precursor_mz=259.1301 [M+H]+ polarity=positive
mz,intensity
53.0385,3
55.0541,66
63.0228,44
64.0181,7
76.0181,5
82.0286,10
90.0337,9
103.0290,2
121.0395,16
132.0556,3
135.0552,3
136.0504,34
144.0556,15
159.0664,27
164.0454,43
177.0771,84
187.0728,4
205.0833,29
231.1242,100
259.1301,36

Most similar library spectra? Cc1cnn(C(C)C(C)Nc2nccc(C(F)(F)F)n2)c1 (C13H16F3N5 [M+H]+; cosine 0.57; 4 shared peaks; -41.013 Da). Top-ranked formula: C12H14N6O. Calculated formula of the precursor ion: C12H15N6O+. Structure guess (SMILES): C1CC(N(C)C(=O)c2ccc(-c3nn[nH]n3)cn2)C1. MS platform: Orbitrap ID-X, MSn scans merged into one pseudo-MS2. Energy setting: merged NCE 15/20/40/60.
